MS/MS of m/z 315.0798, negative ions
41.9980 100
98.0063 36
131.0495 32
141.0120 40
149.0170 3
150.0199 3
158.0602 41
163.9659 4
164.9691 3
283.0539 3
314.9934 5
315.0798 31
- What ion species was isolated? [M-H]-
- Formulas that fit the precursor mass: C10H19Cl2FN4O2 (+0.5 ppm), C11H23Cl2N2O2P (-1.1 ppm), C16H16N2O3S (-3.4 ppm); 32 CHNOPSFCl formulas within 5 ppm
- What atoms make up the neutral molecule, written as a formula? C16H16N2O3S
- Elucidated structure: O(C)C(CNC(=O)Nc1cccs1)c1cc2ccccc2o1
- Instrument: Orbitrap ID-X
- Energy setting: merged NCE 15/20/60
